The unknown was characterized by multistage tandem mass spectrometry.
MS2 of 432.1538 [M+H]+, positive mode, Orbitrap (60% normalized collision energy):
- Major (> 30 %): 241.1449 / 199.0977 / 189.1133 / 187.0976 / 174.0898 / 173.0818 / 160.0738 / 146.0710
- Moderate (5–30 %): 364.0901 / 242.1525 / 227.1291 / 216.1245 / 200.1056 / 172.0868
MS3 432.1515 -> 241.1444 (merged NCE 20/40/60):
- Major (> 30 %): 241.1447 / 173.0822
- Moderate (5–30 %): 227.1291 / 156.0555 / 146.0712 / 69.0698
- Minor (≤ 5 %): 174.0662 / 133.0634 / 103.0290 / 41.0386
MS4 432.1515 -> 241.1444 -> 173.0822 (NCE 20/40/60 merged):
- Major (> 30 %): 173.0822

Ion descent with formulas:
C20H26N5O2S2+ -(C6H9NO2S2)-> C14H17N4+ -(C5H8)-> C9H9N4+
Formula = C20H25N5O2S2
Class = Organoheterocyclic compounds > Pyridines and derivatives
Smiles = O=S(=O)(c1cccs1)N1CCCC2(C1)Nc1cccnc1N=C2NC1CCCC1
Name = (Chimeric precursor selection)
